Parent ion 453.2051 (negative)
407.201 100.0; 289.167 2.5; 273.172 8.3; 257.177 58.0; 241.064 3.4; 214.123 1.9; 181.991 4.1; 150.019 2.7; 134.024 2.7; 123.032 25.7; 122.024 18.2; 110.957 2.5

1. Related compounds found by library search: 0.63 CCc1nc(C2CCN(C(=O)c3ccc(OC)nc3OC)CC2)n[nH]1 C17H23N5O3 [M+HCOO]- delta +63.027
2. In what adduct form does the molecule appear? [M+HCOO]-
3. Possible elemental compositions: C12H31F3N8S2 (+0.9 ppm), C21H32N2O4S (-3.4 ppm), C21H38ClFS2 (-4.5 ppm); 48 CHNOPSFCl formulas within 5 ppm
4. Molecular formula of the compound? C21H32N2O4S
5. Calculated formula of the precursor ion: C22H33N2O6S-
6. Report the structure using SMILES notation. CCCCC1CCC(C(=O)Nc2ccc(S(=O)(=O)N3CCOCC3)cc2)CC1
7. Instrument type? Orbitrap ID-X
8. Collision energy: NCE 15/20/60 merged
